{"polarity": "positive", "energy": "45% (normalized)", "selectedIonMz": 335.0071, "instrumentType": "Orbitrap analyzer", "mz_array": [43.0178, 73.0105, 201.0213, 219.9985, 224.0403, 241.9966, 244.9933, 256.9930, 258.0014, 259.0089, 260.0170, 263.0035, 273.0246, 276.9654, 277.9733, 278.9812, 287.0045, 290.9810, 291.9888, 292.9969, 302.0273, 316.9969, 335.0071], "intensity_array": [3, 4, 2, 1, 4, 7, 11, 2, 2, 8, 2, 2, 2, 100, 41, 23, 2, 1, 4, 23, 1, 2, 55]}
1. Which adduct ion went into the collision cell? [M+H]+
2. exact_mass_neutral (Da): 334.0001
3. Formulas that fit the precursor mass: C15H11ClN2OS2 (-0.9 ppm), C13H7N2O7P (+2.2 ppm), C12H6N4O6S (-2.9 ppm); 57 CHNOPSFCl formulas within 5 ppm
4. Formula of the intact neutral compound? C15H11ClN2OS2
5. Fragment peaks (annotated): 292.9969 C13H10ClN2S2+; 278.9812 C12H8ClN2S2+; 276.9654 C12H6ClN2S2+; 244.9933 C12H6ClN2S+; 241.9966 C12H6N2S2+
6. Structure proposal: CC(=O)CSc1ncnc2scc(-c3ccc(Cl)cc3)c12
